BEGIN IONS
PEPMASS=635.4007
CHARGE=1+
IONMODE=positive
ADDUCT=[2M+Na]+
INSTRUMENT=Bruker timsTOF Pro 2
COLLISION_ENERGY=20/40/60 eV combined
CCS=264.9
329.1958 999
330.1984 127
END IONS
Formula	C16H26N4O2
